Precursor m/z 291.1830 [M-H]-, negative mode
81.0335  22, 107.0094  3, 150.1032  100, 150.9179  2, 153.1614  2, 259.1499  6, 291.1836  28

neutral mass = 292.1899
candidate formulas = C15H24N4O2 (+1.2 ppm), C13H29N2O3P (-4.5 ppm), C8H21FN10O (+6.5 ppm), C13H23F3N4 (+9.6 ppm); 10 CHNOPSFCl formulas within 10 ppm
formula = C15H24N4O2
precursor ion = C15H23N4O2-
fragments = 150.1032 C8H12N3-; 81.0335 C5H5O-
groups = methoxy, urea, pyrazole
smiles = COCC1(NC(=O)Nc2cnn(C(C)C3CC3)c2)CCC1
instrument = Bruker timsTOF Pro 2
collision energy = 20 eV
ccs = 180.1
